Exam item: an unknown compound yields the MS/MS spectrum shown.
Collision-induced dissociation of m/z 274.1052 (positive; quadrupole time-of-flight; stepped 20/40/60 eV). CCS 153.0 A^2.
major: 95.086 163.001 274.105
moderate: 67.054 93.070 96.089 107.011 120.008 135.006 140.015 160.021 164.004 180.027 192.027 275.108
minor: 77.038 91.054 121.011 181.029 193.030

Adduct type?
[M+H-H2O]+
Neutral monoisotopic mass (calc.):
291.1082
Interpret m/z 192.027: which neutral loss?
C6H10
Molecular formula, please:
C13H16F3NO3
Contained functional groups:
amide, alcohol, furan, trifluoromethyl
Annotation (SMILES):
O=C(NCC1CCCCC1O)c1ccoc1C(F)(F)F
